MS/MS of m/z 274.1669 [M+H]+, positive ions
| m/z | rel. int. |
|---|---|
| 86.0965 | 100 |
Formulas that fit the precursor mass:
C11H20FN5O2 (-1.8 ppm), C14H19N5O (+2.4 ppm), C12H24N3O2P (-3.6 ppm), C14H27NS2 (+4.1 ppm); 10 CHNOPSFCl formulas within 10 ppm
Which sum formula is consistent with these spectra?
C14H19N5O
Suggested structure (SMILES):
c1ccnc(-n2cc(NC(=O)CN(CC)CC)cn2)c1
Instrument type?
Bruker timsTOF Pro 2
Energy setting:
40 eV
Collision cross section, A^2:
168.3
